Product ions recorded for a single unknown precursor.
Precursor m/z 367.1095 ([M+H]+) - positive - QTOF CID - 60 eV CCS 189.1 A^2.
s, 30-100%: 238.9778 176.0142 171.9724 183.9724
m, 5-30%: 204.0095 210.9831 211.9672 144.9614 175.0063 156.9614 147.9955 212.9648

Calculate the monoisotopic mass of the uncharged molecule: 366.1014
Which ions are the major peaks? 238.9778 C10H5Cl2N2O+; 210.9831 C9H5Cl2N2+; 144.9614 C6H3Cl2+
Molecular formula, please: C17H20Cl2N4O
Structural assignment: C1(CNC)CCCN(C(=O)c2cnn(-c3ccc(Cl)cc3Cl)c2)C1
